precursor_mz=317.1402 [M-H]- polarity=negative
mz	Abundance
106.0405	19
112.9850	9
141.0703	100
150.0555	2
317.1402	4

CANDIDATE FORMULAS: C19H26S2 (-0.4 ppm), C13H25F3O3S (-0.5 ppm), C19H18N4O (-1.8 ppm), C8H20F2N6O5 (+3.6 ppm); 20 CHNOPSFCl formulas within 5 ppm
FORMULA: C19H18N4O
RDBE: 13
GROUPS: amide; benzene ring; imidazole; pyrazole
SMILES: O=C(Cc1cccc2ccccc12)NCCn1ccn2nccc12
INSTRUMENT: Orbitrap ID-X
COLLISION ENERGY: NCE 20%
